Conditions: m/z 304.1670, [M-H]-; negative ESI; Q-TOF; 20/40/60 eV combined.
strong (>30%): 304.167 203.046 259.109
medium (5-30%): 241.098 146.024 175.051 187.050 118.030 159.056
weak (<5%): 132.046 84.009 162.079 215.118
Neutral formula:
C16H23N3O3
Give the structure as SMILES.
CN(C)C(=O)Nc1cccc(C(=O)N2CC(O)C(C)(C)C2)c1
Identified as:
1-[3-(4-hydroxy-3,3-dimethylpyrrolidine-1-carbonyl)phenyl]-3,3-dimethylurea
